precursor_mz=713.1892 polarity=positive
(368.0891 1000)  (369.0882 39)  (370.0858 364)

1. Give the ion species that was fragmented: [2M+Na]+
2. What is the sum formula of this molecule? C16H16ClN5O2
3. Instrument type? Bruker timsTOF Pro 2
4. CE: stepped 20/40/60 eV
5. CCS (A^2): 245.9
